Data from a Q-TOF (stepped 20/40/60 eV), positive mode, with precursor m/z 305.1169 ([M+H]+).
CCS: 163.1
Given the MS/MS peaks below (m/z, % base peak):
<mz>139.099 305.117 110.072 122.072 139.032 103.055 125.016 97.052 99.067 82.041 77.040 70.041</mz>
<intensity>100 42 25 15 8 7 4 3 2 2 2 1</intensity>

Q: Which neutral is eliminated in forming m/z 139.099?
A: C9H7ClO
Q: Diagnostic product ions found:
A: 125.016 = chlorobenzyl
Q: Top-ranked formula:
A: C15H17ClN4O
Q: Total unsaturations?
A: 9
Q: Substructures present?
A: amide, benzene ring, aryl chloride
Q: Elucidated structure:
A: O=C(CCc1cccc(Cl)c1)NCc1nncn1C1CC1
